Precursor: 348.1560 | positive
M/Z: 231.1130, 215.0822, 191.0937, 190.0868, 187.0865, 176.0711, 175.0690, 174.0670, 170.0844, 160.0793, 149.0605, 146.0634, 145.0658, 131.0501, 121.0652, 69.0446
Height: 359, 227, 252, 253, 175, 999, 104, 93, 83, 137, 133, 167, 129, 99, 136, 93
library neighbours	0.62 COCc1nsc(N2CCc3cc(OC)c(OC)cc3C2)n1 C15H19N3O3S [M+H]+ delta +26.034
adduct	[M+H]+
candidate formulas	C17H21N3O5 (+1.7 ppm), C17H24ClF2NO2 (+6.8 ppm), C17H22ClN5O (-7.4 ppm), C20H23F2NS (-9.2 ppm), C13H22F5N3S (+9.4 ppm); 60 CHNOPSFCl formulas within 10 ppm
formula	C17H21N3O5
fragments	190.0868 C11H12NO2+; 176.0711 C10H10NO2+; 149.0605 C9H9O2+; 145.0658 C10H9O+; 121.0652 C8H9O+
diagnostic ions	121.0652 = methoxybenzyl
groups	carboxylic acid, methoxy, tertiary amine, benzene ring
smiles	COc1cc2c(cc1OC)C(CC(=O)O)N(Cc1nonc1C)CC2
name	2-{6,7-dimethoxy-2-[(4-methyl-1,2,5-oxadiazol-3-yl)methyl]-1,2,3,4-tetrahydroisoquinolin-1-yl}acetic acid
instrument	Bruker timsTOF Pro 2
collision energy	60 eV
ccs	183.1
